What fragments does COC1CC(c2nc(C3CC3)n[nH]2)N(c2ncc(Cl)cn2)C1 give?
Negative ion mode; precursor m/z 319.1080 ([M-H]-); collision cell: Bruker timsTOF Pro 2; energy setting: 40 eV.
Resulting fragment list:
[92.025]=12 <C4H2N3->
[100.991]=3
[128.002]=100 <C4H3ClN3->
[134.072]=4 <C7H8N3->
[146.072]=17 <C8H8N3->
[158.073]=5 <C9H8N3->
[163.075]=3
[178.098]=4 <C9H12N3O->
